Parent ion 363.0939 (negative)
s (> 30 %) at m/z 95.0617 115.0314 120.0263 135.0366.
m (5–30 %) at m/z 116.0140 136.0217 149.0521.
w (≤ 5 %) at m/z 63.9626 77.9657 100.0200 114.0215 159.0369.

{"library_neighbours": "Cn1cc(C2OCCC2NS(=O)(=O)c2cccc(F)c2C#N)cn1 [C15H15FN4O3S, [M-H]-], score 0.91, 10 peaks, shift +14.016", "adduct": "[M-H]-", "formula": "C16H17FN4O3S", "groups": "nitrile; sulfonamide; benzene ring; pyrazole; aryl fluoride", "smiles": "CCn1cc(C2OCCC2NS(=O)(=O)c2cccc(F)c2C#N)cn1", "instrument": "Bruker timsTOF Pro 2", "collision_energy": "60 eV", "ccs": "178.4"}
